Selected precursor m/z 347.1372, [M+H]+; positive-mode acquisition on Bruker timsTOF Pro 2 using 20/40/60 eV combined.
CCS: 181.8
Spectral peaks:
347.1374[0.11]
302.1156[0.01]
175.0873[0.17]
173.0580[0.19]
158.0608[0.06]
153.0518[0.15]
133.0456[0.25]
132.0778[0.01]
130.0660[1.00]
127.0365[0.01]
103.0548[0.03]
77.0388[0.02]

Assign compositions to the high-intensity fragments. 175.0873 C10H11N2O+, 173.0580 C9H8F3+, 158.0608 C10H8NO+, 103.0548 C8H7+
Elemental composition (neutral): C19H17F3N2O
Anyone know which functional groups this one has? amide, benzene ring, indole, trifluoromethyl
Structure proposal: CC(NC(=O)Cc1c[nH]c2ccccc12)c1ccc(C(F)(F)F)cc1
Proposed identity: 2-(1H-indol-3-yl)-N-[(1S)-1-[4-(trifluoromethyl)phenyl]ethyl]acetamide
